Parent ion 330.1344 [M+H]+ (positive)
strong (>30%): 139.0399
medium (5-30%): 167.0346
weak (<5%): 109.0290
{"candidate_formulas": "C15H20FNO6 (-1.0 ppm), C18H19NO5 (+2.4 ppm), C12H28NO3PS2 (+7.0 ppm), C15H23NO5S (-7.8 ppm); 44 CHNOPSFCl formulas within 10 ppm", "formula": "C18H19NO5", "fragments": "167.0346 C8H7O4+, 139.0399 C7H7O3+", "smiles": "COC1(c2ccccc2)CN(C(=O)COc2c(C)occc2=O)C1", "instrument": "Bruker timsTOF Pro 2", "collision_energy": "40 eV", "ccs": "178.3"}
